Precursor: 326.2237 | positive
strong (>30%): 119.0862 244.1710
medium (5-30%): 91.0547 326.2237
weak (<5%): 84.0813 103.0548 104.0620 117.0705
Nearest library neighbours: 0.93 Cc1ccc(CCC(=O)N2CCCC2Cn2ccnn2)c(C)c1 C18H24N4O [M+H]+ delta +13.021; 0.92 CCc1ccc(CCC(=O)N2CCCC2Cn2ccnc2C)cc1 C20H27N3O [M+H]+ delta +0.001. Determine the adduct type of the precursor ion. [M+H]+. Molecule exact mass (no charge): 325.2154. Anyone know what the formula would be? C20H27N3O. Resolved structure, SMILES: N1(C(=O)CCc2ccc(C)cc2C)CCCC1Cn1ccnc1C. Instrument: Bruker timsTOF Pro 2. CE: 20/40/60 eV combined. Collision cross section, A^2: 170.9.
